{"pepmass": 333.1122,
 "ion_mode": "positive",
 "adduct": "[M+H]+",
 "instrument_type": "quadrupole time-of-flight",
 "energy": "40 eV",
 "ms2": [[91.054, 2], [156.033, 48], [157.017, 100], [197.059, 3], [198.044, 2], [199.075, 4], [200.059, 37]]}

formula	C16H17ClN4O2
diagnostic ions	91.054 = benzyl/tropylium
groups	amide, lactam, benzene ring, piperazine, pyrazole, aryl chloride
smiles	n1c(C(=O)N2CCNC(=O)C2c2ccccc2)c(Cl)c(C)n1C
name	4-(4-chloro-1,5-dimethyl-1H-pyrazole-3-carbonyl)-3-phenylpiperazin-2-one
